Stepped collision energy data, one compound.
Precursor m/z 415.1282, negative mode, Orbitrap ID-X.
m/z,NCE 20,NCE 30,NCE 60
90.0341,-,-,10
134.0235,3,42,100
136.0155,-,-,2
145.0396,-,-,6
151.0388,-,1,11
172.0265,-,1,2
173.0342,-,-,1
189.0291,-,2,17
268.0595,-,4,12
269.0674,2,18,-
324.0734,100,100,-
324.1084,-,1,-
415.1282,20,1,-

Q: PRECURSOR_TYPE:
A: [M-H]-
Q: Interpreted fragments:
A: 324.0734 C17H12N2O5-, 189.0291 C9H5N2O3-, 151.0388 C8H7O3-
Q: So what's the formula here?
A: C24H20N2O5
Q: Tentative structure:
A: COC(=O)c1ccc(Oc2cn[nH]c2-c2ccc(OCc3ccccc3)cc2O)cc1
Q: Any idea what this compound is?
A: methyl 4-({3-[4-(benzyloxy)-2-hydroxyphenyl]-1H-pyrazol-4-yl}oxy)benzoate
